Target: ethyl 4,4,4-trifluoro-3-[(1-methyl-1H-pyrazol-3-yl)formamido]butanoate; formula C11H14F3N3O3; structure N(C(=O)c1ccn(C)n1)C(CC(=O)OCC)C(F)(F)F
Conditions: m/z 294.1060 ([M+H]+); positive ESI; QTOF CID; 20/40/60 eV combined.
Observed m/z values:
abundant, 30-100%: 109.0401 [C5H5N2O+]
less abundant, 5-30%: 248.0645 [C9H9F3N3O2+]
